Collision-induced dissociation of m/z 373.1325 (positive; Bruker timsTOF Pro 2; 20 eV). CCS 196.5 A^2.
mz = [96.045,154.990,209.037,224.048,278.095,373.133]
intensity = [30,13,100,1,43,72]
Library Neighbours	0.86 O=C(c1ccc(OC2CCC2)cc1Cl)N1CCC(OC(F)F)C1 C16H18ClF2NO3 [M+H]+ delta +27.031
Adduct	[M+H]+
Candidate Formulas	C20H21ClN2O3 (+3.1 ppm), C13H24O12 (-4.2 ppm), C11H20F3N6O3P (-9.2 ppm), C12H20ClF3N6O2 (-9.7 ppm); 112 CHNOPSFCl formulas within 10 ppm
Formula	C20H21ClN2O3
Precursor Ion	C20H22ClN2O3+
Fragments	278.095 C15H17ClNO2+; 209.037 C11H10ClO2+; 154.990 C7H4ClO2+; 96.045 C5H6NO+
Smiles	O=C(c1ccc(OC2CCC2)cc1Cl)N1CCC(Oc2ccncc2)C1
